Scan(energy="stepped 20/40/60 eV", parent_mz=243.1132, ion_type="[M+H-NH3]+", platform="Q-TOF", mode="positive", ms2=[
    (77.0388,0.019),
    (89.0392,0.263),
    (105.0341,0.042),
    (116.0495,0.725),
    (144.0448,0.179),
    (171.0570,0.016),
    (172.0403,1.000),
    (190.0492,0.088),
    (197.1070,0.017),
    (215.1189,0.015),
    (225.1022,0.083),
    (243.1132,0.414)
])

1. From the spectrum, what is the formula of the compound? C14H17N3O2
2. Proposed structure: CC(C)(N)CNC(=O)c1coc(-c2ccccc2)n1
